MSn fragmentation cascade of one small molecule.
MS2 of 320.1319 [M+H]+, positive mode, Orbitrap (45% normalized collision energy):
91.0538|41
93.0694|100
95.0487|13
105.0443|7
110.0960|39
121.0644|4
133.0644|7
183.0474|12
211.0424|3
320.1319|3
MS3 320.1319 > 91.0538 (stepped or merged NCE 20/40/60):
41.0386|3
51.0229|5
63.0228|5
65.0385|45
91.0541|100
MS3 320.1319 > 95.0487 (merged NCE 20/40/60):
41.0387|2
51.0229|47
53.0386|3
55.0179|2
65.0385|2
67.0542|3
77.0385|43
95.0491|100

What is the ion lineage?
C17H22NO3S+ -(C10H15NO3S)-> C7H7+
C17H22NO3S+ -(C11H15NO2S)-> C6H7O+
Question: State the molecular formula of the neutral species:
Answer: C17H21NO3S
Question: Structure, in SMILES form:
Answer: CS(=O)(=O)c1ccc(CCC(=O)N2C3C=CCC2CC3)cc1
